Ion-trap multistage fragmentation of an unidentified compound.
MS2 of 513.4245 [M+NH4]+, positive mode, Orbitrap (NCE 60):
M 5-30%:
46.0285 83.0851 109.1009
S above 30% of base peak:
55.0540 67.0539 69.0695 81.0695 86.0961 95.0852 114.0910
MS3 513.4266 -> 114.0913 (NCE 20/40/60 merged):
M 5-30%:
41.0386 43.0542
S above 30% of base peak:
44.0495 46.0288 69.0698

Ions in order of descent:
C29H57N2O5+ -(C23H45NO4)-> C6H12NO+
Formula: C29H53NO5
Smiles: CCCCCCCCCCCC(CC1OC(=O)C1CCCCCC)OC(=O)C(CC(C)C)NC=O
Name: orlistat
